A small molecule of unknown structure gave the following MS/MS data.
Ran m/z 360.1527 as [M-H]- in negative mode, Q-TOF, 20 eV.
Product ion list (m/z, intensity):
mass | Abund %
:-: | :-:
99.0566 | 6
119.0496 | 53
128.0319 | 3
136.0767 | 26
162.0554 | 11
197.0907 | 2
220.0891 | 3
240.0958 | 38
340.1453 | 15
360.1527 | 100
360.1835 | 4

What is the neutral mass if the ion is [M-H]-? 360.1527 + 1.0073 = 361.1600 Da.
Accurate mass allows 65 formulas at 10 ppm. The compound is C19H21F2N3O2 (-0.6 ppm, 10 rings plus double bonds).
Taking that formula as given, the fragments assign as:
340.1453 C19H19FN3O2-, loss of hydrogen fluoride (FH)
240.0958 C11H12F2N3O-, loss of C8H8O
162.0554 C9H8NO2-, loss of C10H12F2N2
136.0767 C8H10NO-, loss of C11H10F2N2O
119.0496 C8H7O-, loss of C11H13F2N3O
Matched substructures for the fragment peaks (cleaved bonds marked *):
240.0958 *NC(=O)NC1CCN(c2c(F)cccc2F)C1
162.0554 *C(=O)NCCc1cccc(O)c1
136.0767 *NCCc1cccc(O)c1
119.0496 *CCc1cccc(O)c1
The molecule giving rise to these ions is O=C(NCCc1cccc(O)c1)NC1CCN(c2c(F)cccc2F)C1 (C19H21F2N3O2).
